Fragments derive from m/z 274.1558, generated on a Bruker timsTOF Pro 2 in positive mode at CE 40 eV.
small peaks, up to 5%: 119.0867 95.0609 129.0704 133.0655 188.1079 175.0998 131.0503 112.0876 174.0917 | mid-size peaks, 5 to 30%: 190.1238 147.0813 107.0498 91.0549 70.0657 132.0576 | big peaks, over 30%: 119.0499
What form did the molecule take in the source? [M+H]+. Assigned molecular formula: C15H19N3O2. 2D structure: Cc1nc(CN2CCC(c3ccc(O)cc3)CC2)no1.
